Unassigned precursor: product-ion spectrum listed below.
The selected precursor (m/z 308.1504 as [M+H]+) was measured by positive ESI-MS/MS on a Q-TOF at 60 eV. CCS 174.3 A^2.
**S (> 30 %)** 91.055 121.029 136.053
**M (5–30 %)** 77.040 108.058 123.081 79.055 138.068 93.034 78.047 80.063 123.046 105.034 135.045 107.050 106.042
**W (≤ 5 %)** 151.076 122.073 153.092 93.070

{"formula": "C16H21NO5", "smiles": "COc1cc(C(=O)NC(CC(=O)O)C2CC2)cc(OC)c1C"}
